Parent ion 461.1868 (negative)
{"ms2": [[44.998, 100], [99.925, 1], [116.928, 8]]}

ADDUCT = [M+HCOO]-
CANDIDATE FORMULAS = C21H28N4O3S (+0.9 ppm), C13H24N10O6 (+1.4 ppm), C26H25FN2O2 (-3.4 ppm), C15H30F2N4O5S (-4.6 ppm); 64 CHNOPSFCl formulas within 5 ppm
FORMULA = C21H28N4O3S
GROUPS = lactam; aniline nitrogen; sulfonamide; benzene ring; piperazine
SMILES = N1(c2ccccc2)CCN(S(=O)(=O)c2cc3n(c2)CCN(CC(C)C)C3=O)CC1
NAME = 2-(2-METHYLPROPYL)-7-[(4-PHENYLPIPERAZIN-1-YL)SULFONYL]-1H,2H,3H,4H-PYRROLO[1,2-A]PYRAZIN-1-ONE
INSTRUMENT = Orbitrap ID-X
COLLISION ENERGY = NCE 60
